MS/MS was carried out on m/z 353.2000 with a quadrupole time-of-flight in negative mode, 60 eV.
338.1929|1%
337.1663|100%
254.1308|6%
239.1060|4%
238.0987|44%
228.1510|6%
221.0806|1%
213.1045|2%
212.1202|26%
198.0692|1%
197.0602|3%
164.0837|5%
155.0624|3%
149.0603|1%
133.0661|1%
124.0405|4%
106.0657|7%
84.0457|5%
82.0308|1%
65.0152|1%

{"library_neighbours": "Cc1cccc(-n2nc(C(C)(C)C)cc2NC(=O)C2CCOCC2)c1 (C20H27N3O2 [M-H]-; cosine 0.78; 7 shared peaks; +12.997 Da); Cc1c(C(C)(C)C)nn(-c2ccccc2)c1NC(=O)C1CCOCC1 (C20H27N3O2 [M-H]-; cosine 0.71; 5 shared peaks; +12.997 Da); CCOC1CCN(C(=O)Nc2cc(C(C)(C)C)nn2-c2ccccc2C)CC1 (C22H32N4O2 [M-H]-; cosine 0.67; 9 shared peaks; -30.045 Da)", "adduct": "[M-H]-", "formula": "C20H26N4O2", "smiles": "Cc1ccc(-n2nc(C(C)(C)C)cc2NC(=O)CN2CCCC2=O)cc1"}
